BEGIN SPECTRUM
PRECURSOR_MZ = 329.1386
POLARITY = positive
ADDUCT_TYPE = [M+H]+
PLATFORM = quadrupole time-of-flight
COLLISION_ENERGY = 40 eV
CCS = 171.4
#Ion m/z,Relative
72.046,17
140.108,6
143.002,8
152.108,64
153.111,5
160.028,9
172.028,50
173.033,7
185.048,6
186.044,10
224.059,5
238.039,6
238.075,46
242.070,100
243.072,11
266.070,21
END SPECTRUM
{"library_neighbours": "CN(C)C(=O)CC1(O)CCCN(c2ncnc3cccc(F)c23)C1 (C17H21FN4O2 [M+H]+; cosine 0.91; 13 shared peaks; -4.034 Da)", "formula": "C14H21ClN4O3", "fragments": "242.070 C10H13ClN3O2+, 172.028 C6H7ClN3O+, 152.108 C9H14NO+", "smiles": "COc1ncc(Cl)c(N2CCCC(O)(CC(=O)N(C)C)C2)n1"}
